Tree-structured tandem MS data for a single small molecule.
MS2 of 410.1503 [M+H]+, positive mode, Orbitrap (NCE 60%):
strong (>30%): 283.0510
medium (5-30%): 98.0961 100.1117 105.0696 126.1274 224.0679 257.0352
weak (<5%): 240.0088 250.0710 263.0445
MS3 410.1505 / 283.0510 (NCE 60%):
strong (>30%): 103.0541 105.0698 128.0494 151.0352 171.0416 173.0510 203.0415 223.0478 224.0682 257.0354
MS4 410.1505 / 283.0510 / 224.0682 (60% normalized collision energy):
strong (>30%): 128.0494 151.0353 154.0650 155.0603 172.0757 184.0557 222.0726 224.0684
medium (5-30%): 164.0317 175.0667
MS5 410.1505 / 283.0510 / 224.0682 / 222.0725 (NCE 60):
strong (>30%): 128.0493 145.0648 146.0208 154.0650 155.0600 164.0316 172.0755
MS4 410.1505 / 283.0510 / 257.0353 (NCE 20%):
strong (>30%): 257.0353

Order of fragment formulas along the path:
C20H23F3N3OS+, minus C7H13NO gives C13H10F3N2S+, minus CHNS gives C12H9F3N+
C20H23F3N3OS+, minus C7H13NO gives C13H10F3N2S+, minus C2H2 gives C11H8F3N2S+
- What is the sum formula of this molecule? C20H22F3N3OS
- What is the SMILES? CC1CCCN(C(=O)C(C)Sc2nc(-c3ccccc3)cc(C(F)(F)F)n2)C1
- What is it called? 1-(3-methylpiperidin-1-yl)-2-{[4-phenyl-6-(trifluoromethyl)pyrimidin-2-yl]sulfanyl}propan-1-one
